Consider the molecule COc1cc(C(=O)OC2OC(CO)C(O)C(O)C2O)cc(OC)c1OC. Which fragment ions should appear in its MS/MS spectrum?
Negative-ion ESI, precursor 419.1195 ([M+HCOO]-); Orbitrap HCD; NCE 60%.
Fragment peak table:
**major [above 30% of base peak]** 44.9978 [CHO2-]
**moderate [5-30%]** 137.0244,152.0479 [C8H8O3-],153.0558 [C8H9O3-]
**minor [below 5%]** 59.0135 [C2H3O2-],125.9959 [C5H2O4-],137.9958 [C6H2O4-],141.0195 [C6H5O4-],153.9908,211.0612 [C10H11O5-]
